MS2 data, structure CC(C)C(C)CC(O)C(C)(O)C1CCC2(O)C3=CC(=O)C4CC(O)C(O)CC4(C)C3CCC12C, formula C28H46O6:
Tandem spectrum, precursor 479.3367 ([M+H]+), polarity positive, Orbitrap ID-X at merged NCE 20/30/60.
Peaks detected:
n  Mass  int (%)
1  479.3395  100
2  461.3285  69
3  443.3179  55
4  123.1166  43
5  113.0960  65
6  107.0852  34
7  95.0853  95
8  81.0696  39
